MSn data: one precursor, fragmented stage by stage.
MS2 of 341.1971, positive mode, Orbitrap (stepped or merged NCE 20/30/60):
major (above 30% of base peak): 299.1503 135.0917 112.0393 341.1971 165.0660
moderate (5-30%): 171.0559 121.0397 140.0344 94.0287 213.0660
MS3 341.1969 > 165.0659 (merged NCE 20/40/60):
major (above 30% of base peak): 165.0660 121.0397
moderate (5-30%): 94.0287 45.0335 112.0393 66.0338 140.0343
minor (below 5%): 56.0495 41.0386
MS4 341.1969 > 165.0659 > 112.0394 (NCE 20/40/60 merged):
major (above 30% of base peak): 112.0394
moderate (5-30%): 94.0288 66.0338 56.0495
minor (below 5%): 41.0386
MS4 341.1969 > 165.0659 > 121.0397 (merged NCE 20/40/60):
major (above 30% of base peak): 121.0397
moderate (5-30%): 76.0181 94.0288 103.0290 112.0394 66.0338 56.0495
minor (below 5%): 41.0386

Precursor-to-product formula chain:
C19H25N4O2+ -(C11H16N2)-> C8H9N2O2+ -(C3H3N)-> C5H6NO2+
C19H25N4O2+ -(C11H16N2)-> C8H9N2O2+ -(C2H4O)-> C6H5N2O+
adduct	[M+H]+
formula	C19H24N4O2
smiles	Cc1ccnc(N2CCN(C(=O)c3cccc(OC(C)C)n3)CC2)c1
